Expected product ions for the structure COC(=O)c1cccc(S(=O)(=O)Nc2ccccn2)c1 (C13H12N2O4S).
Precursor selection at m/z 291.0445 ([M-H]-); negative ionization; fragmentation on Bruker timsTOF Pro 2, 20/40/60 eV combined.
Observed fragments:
mass	Relative	label
291.0445	0.58	C13H11N2O4S-
227.0832	1.00
168.0697	0.30
167.0614	0.04
93.0464	0.22	C5H5N2-
91.0310	0.16	C5H3N2-
CCS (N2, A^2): 165.7
